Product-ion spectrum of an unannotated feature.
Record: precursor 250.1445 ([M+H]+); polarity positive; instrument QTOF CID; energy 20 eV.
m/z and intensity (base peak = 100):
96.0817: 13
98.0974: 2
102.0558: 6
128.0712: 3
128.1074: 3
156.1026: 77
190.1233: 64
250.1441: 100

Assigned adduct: [M+H]+. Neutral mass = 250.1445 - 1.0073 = 249.1372 Da.
Within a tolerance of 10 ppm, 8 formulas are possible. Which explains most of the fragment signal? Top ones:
C11H20FNO4 -1.7 ppm, 53%
C14H19NO3 +2.9 ppm, 91%
C9H20ClN5O +6.4 ppm, 40%
C8H20N5O2P +7.1 ppm, 91%
C7H16FN7O2 +9.1 ppm, 45%
Result: C14H19NO3 (+2.9 ppm, RDBE 6). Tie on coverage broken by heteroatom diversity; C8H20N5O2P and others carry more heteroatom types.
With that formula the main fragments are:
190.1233 C12H16NO+, loss of C2H4O2
156.1026 C8H14NO2+, loss of C6H6O
128.1074 C7H14NO+, loss of C7H6O2
102.0558 C4H8NO2+, loss of C10H12O
96.0817 C6H10N+, loss of C8H10O3
Substructures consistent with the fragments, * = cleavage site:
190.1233 *CN1CCCC1COc1ccccc1
156.1026 *CC1CCCN1CC(=O)OC
128.1074 *CC1CCCN1CC(*)=O
102.0558 *CN(*)CC(=O)OC
Confirmed: COC(=O)CN1CCCC1COc1ccccc1 (C14H19NO3).
